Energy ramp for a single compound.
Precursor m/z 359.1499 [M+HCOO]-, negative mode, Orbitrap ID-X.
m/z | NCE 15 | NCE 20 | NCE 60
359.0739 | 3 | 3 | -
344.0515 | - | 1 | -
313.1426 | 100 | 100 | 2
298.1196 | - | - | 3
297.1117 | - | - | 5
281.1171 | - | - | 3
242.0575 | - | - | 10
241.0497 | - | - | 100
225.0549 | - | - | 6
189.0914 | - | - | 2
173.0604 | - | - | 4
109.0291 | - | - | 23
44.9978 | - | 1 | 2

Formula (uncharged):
C19H22O4
Any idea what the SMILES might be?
COc1cc2c(cc1O)C(c1ccc(O)c(O)c1)C(C)C(C)C2
Q: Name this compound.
(+)-(7'S,8S,8'S)-3',4,4'-trihydroxy-5-methoxy-2,7'-cyclolignan
